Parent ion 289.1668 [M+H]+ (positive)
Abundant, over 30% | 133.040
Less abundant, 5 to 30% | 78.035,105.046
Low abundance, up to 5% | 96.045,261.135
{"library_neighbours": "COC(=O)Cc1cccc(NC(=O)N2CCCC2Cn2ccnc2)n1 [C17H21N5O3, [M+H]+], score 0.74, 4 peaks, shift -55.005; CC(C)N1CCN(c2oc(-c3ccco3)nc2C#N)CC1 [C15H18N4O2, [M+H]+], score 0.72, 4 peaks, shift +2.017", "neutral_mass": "288.1586", "formula": "C15H20N4O2", "precursor_ion": "C15H21N4O2+", "fragments": "133.040 C7H5N2O+; 105.046 C6H5N2+; 96.045 C5H6NO+; 78.035 C5H4N+", "rdbe": "8", "name": "1-methyl-5-[3-(morpholin-4-yl)pyrrolidine-1-carbonyl]-1H-pyrrole-3-carbonitrile", "smiles": "Cn1cc(C#N)cc1C(=O)N1CCC(N2CCOCC2)C1", "instrument": "Bruker timsTOF Pro 2", "collision_energy": "40 eV", "ccs": "170.5"}
